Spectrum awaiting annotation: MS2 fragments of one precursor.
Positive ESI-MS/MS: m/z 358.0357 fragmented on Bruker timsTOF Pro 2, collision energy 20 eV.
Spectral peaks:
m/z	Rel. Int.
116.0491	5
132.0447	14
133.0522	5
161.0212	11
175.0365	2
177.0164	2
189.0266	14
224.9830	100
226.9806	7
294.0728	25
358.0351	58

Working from [M+H-NH3]+: M = 358.0357 + 16.0193 = 374.0550 Da.
Formula: C15H13F3N2O4S, +0.4 ppm, RDBE 9 (one of 182 candidates at 10 ppm).
Here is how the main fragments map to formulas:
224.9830 C7H4F3O3S+, loss of C8H7NO
161.0212 C7H4F3O+, loss of C8H7NO3S
133.0522 C8H7NO+, loss of C7H4F3O3S
132.0447 C8H6NO+, loss of C7H5F3O3S
116.0491 C8H6N+, loss of C7H5F3O4S
Likely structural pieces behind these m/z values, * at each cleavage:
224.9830 *S(=O)(=O)c1ccc(OC(F)(F)F)cc1
161.0212 *c1ccc(OC(F)(F)F)cc1
133.0522 *C(=O)c1ccccc1N(*)C
132.0447 *C(=O)c1ccccc1N(*)C
The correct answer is 2-[N-methyl-4-(trifluoromethoxy)benzenesulfonamido]benzamide, C15H13F3N2O4S, SMILES c1(C(N)=O)ccccc1N(C)S(=O)(=O)c1ccc(OC(F)(F)F)cc1.
